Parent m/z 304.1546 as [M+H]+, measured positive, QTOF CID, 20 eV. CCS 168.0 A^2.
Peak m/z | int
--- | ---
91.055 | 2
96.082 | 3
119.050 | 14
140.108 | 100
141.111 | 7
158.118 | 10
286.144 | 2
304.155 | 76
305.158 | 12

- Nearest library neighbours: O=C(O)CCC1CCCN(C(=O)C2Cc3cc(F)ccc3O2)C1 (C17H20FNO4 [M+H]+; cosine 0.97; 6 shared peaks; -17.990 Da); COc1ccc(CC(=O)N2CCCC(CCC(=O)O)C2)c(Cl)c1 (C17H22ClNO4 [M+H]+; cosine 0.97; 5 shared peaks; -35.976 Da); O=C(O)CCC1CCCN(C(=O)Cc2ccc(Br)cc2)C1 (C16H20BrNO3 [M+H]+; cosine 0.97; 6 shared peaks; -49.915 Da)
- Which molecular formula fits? C17H21NO4
- Peak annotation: 158.118 C8H16NO2+, 140.108 C8H14NO+, 119.050 C8H7O+
- Resolved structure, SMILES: O=C(O)CCC1CCCN(C(=O)C2COc3ccccc32)C1
